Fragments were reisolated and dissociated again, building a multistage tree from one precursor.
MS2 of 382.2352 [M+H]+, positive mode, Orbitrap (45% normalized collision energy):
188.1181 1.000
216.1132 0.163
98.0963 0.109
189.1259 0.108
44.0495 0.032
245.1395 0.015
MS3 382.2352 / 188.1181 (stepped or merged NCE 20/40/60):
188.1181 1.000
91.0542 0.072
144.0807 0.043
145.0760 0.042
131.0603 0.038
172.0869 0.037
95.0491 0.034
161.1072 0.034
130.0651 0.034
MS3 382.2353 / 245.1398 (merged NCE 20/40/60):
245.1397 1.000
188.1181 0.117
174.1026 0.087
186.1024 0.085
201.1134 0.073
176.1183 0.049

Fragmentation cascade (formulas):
C20H28N7O+, minus C9H14N4O gives C11H14N3+
C20H28N7O+, minus C7H11N3 gives C13H17N4O+
Q: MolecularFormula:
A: C20H27N7O
Q: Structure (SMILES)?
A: Cc1nc2c(c(C)nn2C)c(C)c1CC(=O)N1CCCC(Cn2ccnn2)C1
